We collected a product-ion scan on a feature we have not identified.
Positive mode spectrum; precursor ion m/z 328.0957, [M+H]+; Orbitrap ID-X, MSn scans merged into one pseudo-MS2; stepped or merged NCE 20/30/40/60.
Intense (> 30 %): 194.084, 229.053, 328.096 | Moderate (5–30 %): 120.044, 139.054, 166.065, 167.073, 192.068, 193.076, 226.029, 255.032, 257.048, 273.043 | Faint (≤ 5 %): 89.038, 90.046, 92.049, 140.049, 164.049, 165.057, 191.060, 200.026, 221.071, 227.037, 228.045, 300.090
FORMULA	C16H14ClN5O
GROUPS	amide; benzene ring; pyridine; aryl chloride
SMILES	CCNC(=O)c1nnn(-c2cccc(Cl)c2)c1-c1cccnc1
NAME	1-(3-CHLOROPHENYL)-N-ETHYL-5-(PYRIDIN-3-YL)-1H-1,2,3-TRIAZOLE-4-CARBOXAMIDE
